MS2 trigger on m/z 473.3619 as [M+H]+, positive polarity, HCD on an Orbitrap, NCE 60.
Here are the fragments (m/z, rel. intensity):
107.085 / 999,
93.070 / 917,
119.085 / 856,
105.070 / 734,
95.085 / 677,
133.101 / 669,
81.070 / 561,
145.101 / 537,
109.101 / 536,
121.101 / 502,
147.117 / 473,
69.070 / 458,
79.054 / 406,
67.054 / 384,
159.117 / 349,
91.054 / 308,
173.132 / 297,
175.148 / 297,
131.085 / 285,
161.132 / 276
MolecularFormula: C30H48O4
What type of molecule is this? Lipids and lipid-like molecules > Steroids and steroid derivatives > Cucurbitacins
Elucidated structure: CC(C(O)C=CC(C)(C)O)C1CCC2(C)C3C(=O)C=C4C(CCC(O)C4(C)C)C3(C)CCC12C
